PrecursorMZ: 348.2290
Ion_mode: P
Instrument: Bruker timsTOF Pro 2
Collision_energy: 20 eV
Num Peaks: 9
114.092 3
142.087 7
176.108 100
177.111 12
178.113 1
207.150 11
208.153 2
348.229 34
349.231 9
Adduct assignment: [M+H]+
Neutral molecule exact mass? 347.2209
Which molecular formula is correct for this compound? C19H29N3O3
Functional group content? amide; aniline nitrogen; benzene ring; morpholine
Which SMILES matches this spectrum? CC(=O)NC(C(=O)N(C)Cc1ccccc1N1CCOCC1)C(C)C
